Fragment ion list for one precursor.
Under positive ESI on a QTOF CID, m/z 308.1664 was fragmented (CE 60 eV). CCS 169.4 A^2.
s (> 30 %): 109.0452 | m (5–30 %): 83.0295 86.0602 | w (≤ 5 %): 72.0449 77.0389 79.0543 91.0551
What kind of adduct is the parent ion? [M+H]+. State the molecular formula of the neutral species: C17H22FNO3. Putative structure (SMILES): O=C(Cc1ccc(F)cc1)N1CCOCC1C1CCCC1O.
